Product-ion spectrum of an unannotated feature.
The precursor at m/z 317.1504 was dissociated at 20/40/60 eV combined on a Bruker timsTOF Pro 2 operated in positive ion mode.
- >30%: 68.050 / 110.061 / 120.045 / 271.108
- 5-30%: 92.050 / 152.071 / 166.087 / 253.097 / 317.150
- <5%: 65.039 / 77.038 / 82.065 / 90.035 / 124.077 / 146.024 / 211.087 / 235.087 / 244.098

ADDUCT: [M+H]+
FORMULA: C17H20N2O4
SMILES: CCOC(=O)c1ccccc1NC(=O)CCc1c(C)noc1C
